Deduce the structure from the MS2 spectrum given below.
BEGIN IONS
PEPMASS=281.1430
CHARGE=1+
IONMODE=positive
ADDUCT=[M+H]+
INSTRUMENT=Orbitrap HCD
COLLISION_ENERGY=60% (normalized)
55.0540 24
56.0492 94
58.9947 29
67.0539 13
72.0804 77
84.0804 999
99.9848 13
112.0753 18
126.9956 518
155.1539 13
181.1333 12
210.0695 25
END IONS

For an [M+H]+ ion, the uncharged species has mass 281.1430 - 1.0073 = 280.1357 Da.
8 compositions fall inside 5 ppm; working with C13H20N4OS (-0.2 ppm; RDBE 6).
Formulas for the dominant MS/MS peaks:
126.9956 C4H3N2OS+, loss of C9H18N2
84.0804 C5H10N+, loss of C8H11N3OS
72.0804 C4H10N+, loss of C9H11N3OS
56.0492 C3H6N+, loss of C10H15N3OS
These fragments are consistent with 2-[(pyrrolidin-1-yl)methyl]-N-(1,3-thiazol-2-yl)pyrrolidine-1-carboxamide, C13H20N4OS (O=C(Nc1nccs1)N1CCCC1CN1CCCC1).
